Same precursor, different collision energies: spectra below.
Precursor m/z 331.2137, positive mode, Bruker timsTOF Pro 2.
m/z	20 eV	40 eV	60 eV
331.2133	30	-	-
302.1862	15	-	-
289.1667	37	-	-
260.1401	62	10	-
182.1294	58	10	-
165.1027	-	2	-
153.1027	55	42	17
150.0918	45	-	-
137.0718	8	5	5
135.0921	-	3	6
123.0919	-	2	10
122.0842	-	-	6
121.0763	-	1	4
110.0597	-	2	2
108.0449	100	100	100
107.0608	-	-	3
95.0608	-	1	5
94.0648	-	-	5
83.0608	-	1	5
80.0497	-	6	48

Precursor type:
[M+H]+
For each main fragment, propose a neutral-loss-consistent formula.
302.1862 C17H24N3O2+; 289.1667 C15H21N4O2+; 182.1294 C9H16N3O+; 153.1027 C8H13N2O+; 150.0918 C9H12NO+; 108.0449 C6H6NO+; 80.0497 C5H6N+
Determine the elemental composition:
C18H26N4O2
Write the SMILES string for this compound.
n1ccc(C2OCCC2CNCc2ccc(OC(C)C)nc2)n1C
